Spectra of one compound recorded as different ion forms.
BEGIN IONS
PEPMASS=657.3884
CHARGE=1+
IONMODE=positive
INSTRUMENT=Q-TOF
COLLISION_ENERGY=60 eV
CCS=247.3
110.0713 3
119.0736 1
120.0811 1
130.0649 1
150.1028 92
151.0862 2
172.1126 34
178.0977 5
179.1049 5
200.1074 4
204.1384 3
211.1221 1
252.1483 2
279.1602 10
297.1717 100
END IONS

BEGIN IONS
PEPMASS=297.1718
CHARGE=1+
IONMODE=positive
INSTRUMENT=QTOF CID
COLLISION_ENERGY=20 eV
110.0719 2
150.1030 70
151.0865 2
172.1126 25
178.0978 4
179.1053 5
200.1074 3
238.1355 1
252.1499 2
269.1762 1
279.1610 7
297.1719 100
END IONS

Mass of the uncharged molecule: 328.1906 from 657.3884 as [2M+H]+; 328.1907 from 297.1718 as [M+H-CH3OH]+.
1. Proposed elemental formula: C18H24N4O2
2. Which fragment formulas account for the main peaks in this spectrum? from the [2M+H]+ precursor, 297.1717 C17H21N4O+, 279.1602 C17H19N4+, 178.0977 C9H12N3O+, 172.1126 C12H14N+, 150.1028 C8H12N3+
3. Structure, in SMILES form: C1(=O)C(Nc2cccc(C(C)OC)c2)CCCN1c1cnn(C)c1
